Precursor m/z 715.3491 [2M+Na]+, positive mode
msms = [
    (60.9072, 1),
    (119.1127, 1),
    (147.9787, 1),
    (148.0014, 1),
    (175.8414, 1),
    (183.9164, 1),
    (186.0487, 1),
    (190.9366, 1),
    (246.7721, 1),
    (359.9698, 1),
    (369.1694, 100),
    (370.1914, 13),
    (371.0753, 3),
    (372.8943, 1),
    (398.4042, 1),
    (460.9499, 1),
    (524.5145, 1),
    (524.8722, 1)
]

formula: C18H23FN4O2
fragments: 369.1694 C18H23FN4NaO2+
rdbe: 9
smiles: CC(CNC(=O)Cn1cnc2ccc(F)cc2c1=O)CN1CCCC1
name: 2-(6-fluoro-4-oxo-3,4-dihydroquinazolin-3-yl)-N-[2-methyl-3-(pyrrolidin-1-yl)propyl]acetamide
instrument: Bruker timsTOF Pro 2
collision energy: stepped 20/40/60 eV
ccs: 260.9
